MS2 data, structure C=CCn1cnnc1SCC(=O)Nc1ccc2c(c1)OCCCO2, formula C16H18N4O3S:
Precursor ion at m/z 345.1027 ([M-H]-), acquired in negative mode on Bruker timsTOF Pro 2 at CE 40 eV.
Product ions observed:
{"mz_values": [140.0292, 108.0567, 98.9897, 81.0457, 113.0186, 231.0908], "intensity_values": [100, 39, 29, 9, 2, 2], "annotation": ["C5H6N3S-", "C5H6N3-", "", "", "C4H5N2S-", ""]}
Ion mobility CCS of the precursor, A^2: 183.0
